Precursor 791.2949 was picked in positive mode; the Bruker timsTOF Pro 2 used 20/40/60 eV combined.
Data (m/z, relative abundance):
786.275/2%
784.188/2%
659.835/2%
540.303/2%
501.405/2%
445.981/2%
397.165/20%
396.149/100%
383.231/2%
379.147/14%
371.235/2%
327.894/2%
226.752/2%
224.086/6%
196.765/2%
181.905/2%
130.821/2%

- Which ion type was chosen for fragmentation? [2M+H]+
- Which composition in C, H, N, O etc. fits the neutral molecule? C22H19F2N3O2
- What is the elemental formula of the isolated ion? C44H39F4N6O4+
- Which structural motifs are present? amide, lactam, benzene ring, pyridine, aryl fluoride
- Annotated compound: N-{1-[(2,4-difluorophenyl)methyl]-2-oxopiperidin-3-yl}isoquinoline-1-carboxamide
- Structure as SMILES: c1ccc2c(C(=O)NC3CCCN(Cc4ccc(F)cc4F)C3=O)nccc2c1
